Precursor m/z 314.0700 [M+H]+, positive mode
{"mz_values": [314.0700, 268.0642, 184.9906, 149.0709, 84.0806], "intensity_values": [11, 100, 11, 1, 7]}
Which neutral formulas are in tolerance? C12H13FN3O4P (-0.2 ppm), C9H12ClN9S (+0.7 ppm), C13H15NO6S (+2.3 ppm), C12H5F2N9 (-2.8 ppm); 30 CHNOPSFCl formulas within 5 ppm. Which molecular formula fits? C13H15NO6S. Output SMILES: CC1CCC(C(=O)O)N1S(=O)(=O)c1ccc2c(c1)OCO2. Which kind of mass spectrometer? Orbitrap ID-X. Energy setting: 15% (normalized).
